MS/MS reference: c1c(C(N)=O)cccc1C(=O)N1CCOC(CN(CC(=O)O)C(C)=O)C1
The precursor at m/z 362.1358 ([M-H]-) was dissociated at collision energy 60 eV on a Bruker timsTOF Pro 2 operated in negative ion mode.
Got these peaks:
[120.045 / 100, 164.035 / 10, 72.045 / 9, 162.057 / 2]
